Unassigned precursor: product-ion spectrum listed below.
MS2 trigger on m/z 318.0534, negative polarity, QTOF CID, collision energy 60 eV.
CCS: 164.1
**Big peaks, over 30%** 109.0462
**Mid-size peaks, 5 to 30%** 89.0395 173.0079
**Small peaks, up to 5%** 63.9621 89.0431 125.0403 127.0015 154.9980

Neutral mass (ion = [M-H]-): 318.0534 + 1.0073 = 319.0607 Da.
Mass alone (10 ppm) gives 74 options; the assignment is C12H12F3N3O2S, error +1.4 ppm, RDBE 7.
Assigned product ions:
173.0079 C7H6FO2S-, loss of C5H5F2N3
109.0462 C7H6F-, loss of C5H5F2N3O2S
89.0395 C7H5-, loss of C5H6F3N3O2S
Likely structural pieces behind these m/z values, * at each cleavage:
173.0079 *S(=O)(=O)c1ccc(F)cc1C
109.0462 *c1ccc(F)cc1C
89.0395 *c1ccc(*)c(C)c1
The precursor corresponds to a C12H12F3N3O2S species with structure c1(NS(=O)(=O)c2ccc(F)cc2C)cnn(CC(F)F)c1.
